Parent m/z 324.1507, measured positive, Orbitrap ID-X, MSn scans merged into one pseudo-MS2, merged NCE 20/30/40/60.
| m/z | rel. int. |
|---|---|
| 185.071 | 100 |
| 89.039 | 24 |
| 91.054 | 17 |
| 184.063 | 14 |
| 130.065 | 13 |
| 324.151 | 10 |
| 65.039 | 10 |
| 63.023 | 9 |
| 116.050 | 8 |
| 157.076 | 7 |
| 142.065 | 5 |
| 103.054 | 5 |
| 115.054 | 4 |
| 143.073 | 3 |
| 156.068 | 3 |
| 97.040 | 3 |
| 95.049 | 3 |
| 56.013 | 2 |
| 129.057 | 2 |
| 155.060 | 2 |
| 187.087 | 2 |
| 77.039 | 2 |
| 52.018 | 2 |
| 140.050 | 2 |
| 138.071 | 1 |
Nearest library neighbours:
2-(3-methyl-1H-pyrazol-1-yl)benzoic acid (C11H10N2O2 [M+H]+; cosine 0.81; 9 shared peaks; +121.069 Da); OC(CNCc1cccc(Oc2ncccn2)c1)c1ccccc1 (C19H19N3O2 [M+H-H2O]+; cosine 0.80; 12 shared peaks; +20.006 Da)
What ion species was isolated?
[M+H]+
Candidate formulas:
C19H18FN3O (+0.1 ppm), C10H21N5O7 (-2.1 ppm), C12H15F2N9 (+4.9 ppm); 18 CHNOPSFCl formulas within 5 ppm
Neutral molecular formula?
C19H18FN3O
Assign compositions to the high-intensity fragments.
185.071 C11H9N2O+, 91.054 C7H7+, 89.039 C7H5+
Which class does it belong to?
Ethers
SMILES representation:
Fc1ccccc1CCNCc1cccc(Oc2ncccn2)c1
